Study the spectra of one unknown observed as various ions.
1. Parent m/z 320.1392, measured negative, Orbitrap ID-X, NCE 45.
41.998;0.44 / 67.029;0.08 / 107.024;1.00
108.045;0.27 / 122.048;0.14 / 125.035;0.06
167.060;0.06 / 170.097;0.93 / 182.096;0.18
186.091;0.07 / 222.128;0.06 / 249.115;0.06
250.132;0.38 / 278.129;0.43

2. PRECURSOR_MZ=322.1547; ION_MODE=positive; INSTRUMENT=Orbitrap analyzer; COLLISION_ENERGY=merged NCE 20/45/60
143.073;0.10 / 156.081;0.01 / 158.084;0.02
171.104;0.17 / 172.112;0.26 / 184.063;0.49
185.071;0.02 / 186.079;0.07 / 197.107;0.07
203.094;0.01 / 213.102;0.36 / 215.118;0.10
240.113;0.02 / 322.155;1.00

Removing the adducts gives 321.1465 from 320.1392 as [M-H]-; 321.1474 from 322.1547 as [M+H]+.
- Best-fit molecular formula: C19H19N3O2
- Main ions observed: from the [M-H]- precursor, 278.129 C17H16N3O-; 170.097 C12H12N-; 108.045 C6H6NO-; 107.024 C5H3N2O-; 41.998 CNO-
- Name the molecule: N'-[(5-methyl-2-furyl)methylene]-2-propyl-4-quinolinecarbohydrazide
- Predicted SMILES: CCCc1cc(C(=O)NN=Cc2ccc(C)o2)c2ccccc2n1
